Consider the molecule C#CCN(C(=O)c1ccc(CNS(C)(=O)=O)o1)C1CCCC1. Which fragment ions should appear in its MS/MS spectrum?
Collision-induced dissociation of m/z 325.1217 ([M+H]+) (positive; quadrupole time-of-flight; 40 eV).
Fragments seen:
major (30-100%): 122.024 [C6H4NO2+]	162.056 [C9H8NO2+]	202.017 [C7H8NO4S+] | moderate (5-30%): 81.034 [C5H5O+]	94.029 [C5H4NO+]	95.013 [C5H3O2+]	105.034 [C7H5O+]	106.066 [C7H8N+]	108.012 [C2H6NO2S+]	134.060 [C8H8NO+]	150.056 [C8H8NO2+] | minor (0-5%): 79.055 [C6H7+]
CCS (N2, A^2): 171.7
